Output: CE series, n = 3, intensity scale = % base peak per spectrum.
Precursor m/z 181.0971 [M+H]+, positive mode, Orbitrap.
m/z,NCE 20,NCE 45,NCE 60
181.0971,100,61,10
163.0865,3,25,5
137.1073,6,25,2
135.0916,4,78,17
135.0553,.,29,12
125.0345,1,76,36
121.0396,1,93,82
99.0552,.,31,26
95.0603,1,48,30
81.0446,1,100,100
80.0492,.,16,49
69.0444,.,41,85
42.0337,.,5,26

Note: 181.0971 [C9H13N2O2+] is the top peak at low CE, replaced by 81.0446 [C4H5N2+] once the energy is high.
Fragments	163.0865 C9H11N2O+; 137.1073 C8H13N2+; 135.0916 C8H11N2+; 135.0553 C7H7N2O+; 125.0345 C5H5N2O2+; 121.0396 C6H5N2O+; 99.0552 C4H7N2O+; 95.0603 C5H7N2+
Formula	C9H12N2O2
Smiles	C(=O)(O)c1cnn2c1CC(C)CC2
